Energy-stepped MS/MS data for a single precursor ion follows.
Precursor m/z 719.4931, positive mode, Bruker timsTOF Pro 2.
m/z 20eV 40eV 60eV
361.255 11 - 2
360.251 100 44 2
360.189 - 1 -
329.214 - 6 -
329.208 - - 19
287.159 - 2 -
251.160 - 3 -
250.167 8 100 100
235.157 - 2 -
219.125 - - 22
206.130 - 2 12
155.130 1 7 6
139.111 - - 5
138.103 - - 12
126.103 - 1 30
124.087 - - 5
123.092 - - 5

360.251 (C18H30N7O+) dominates at low energy and 250.167 (C12H20N5O+) at high energy.
adduct: [2M+H]+
fragments: 360.251 C18H30N7O+; 329.208 C17H25N6O+; 250.167 C12H20N5O+; 219.125 C11H15N4O+; 206.130 C11H16N3O+; 138.103 C7H12N3+; 126.103 C6H12N3+
formula: C18H29N7O
smiles: CCCn1c(C)nnc1CNC1CC(=O)N(C)C1c1c(C)nn(C)c1C
